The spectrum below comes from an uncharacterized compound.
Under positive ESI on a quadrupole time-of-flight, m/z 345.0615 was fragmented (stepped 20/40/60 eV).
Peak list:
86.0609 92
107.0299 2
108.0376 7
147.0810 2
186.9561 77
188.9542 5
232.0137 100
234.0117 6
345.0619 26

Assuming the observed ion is [M+H]+, M is 345.0615 - 1.0073 = 344.0542 Da.
Elemental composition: C14H18BrFN2O2, +1.9 ppm, RDBE 6.
Assign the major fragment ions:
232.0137 C9H12BrFN+, loss of C5H7NO2
186.9561 C7H5BrF+, loss of C7H14N2O2
108.0376 C7H5F+, loss of C7H14BrN2O2
86.0609 C4H8NO+, loss of C10H11BrFNO
Explained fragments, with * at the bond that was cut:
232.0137 *N(CC)Cc1cc(Br)ccc1F
186.9561 *Cc1cc(Br)ccc1F
108.0376 *Cc1cc(*)ccc1F
86.0609 *C1COCCN1
Formula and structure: C14H18BrFN2O2; CCN(Cc1cc(Br)ccc1F)C(=O)C1COCCN1
